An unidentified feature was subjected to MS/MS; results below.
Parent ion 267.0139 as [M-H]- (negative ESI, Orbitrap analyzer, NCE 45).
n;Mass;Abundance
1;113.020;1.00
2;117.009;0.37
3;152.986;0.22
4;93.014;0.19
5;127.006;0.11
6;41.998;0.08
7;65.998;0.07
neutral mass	268.0215
formula	C12H7ClF2N2O
rdbe	9
smiles	O=C(Nc1ccc(Cl)nc1)c1ccc(F)c(F)c1
